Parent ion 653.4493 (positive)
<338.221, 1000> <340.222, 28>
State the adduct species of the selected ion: [2M+Na]+. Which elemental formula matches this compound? C19H29N3O. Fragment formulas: 338.221 C19H29N3NaO+. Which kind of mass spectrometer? Bruker timsTOF Pro 2. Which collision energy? 20/40/60 eV combined. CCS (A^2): 257.9.
